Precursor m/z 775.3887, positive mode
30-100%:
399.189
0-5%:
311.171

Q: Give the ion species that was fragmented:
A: [2M+Na]+
Q: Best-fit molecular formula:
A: C20H28N2O5
Q: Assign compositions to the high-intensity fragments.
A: 399.189 C20H28N2NaO5+
Q: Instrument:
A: Bruker timsTOF Pro 2
Q: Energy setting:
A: 20 eV
Q: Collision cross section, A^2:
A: 266.1
